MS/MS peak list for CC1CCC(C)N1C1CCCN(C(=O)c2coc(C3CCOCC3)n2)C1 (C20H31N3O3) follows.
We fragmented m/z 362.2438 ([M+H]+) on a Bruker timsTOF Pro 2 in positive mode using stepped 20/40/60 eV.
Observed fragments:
Tall [> 30 %]: m/z 180.066 [C9H10NO3+],263.140 [C14H19N2O3+],362.245 [C20H32N3O3+]
Medium [5–30 %]: m/z 150.056 [C8H8NO2+],152.072 [C8H10NO2+],209.093 [C10H13N2O3+]
Short [≤ 5 %]: m/z 94.066 [C6H8N+],106.066 [C7H8N+],122.061 [C7H8NO+],124.076 [C7H10NO+],134.061 [C8H8NO+],162.056 [C9H8NO2+],198.077
CCS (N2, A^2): 192.3
